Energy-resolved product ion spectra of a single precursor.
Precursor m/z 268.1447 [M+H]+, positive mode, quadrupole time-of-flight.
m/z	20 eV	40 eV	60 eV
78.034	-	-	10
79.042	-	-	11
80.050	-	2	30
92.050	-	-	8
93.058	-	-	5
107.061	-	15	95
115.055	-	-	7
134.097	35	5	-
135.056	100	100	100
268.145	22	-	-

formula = C16H17N3O
smiles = Cc1ccncc1NC(=O)N1CCc2ccccc2C1
name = N-(4-methylpyridin-3-yl)-1,2,3,4-tetrahydroisoquinoline-2-carboxamide
